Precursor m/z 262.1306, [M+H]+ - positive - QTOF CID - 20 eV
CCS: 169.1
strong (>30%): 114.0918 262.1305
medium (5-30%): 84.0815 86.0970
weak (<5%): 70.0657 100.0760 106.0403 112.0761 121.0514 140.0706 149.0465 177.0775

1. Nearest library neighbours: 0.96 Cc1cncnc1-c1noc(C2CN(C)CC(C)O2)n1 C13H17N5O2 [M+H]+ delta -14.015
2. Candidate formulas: C9H16FN5O3 (-1.5 ppm), C12H15N5O2 (+2.9 ppm), C11H20ClN3O2 (-4.1 ppm), C12H23NOS2 (+4.7 ppm), C7H16ClN9 (+6.1 ppm); 11 CHNOPSFCl formulas within 10 ppm
3. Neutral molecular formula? C12H15N5O2
4. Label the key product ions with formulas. 114.0918 C6H12NO+; 106.0403 C5H4N3+; 86.0970 C5H12N+; 84.0815 C5H10N+
5. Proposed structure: CC1CN(C)CC(c2nc(-c3ccncn3)no2)O1
